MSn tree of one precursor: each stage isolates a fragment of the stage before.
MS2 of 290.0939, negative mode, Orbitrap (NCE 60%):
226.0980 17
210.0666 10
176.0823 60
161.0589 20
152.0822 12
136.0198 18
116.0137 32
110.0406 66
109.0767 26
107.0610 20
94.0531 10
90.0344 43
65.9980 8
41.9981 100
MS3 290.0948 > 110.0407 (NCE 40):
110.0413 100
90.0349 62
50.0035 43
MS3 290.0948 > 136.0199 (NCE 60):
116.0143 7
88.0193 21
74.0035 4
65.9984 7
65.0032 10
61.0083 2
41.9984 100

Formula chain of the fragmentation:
C14H13FN3O3- -(C8H8N2O3)-> C6H5FN-
C14H13FN3O3- -(C7H10N2O2)-> C7H3FNO-
- What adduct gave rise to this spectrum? [M-H]-
- Composition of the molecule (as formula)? C14H14FN3O3
- Resolved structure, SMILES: C(=O)(O)c1cc(NC(=O)c2c(C)nn(C)c2C)ccc1F
